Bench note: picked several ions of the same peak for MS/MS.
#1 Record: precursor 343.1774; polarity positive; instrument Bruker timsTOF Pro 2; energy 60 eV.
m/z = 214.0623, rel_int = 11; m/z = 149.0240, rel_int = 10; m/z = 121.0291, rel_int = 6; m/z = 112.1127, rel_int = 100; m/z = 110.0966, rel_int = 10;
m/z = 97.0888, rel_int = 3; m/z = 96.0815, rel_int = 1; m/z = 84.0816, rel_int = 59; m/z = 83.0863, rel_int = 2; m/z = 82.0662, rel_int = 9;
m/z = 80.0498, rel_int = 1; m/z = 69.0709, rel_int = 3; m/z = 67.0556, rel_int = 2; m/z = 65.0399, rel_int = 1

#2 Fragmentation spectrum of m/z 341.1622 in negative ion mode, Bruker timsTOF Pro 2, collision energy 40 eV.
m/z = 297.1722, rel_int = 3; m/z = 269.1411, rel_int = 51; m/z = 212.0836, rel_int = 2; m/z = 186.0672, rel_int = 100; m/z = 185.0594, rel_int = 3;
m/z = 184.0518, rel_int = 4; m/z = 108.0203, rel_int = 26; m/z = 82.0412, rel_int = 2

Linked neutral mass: 342.1701 from 343.1774 as [M+H]+, 342.1695 from 341.1622 as [M-H]-
- Elemental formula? C18H22N4O3
- Fragmentation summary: from the [M-H]- precursor, 297.1722 C17H21N4O-; 269.1411 C15H17N4O-; 186.0672 C10H8N3O-; 184.0518 C10H6N3O-; 108.0203 C4H2N3O-
- Annotated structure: CCN1CCC(n2nccc2NC(=O)c2cccc(C(=O)O)c2)CC1
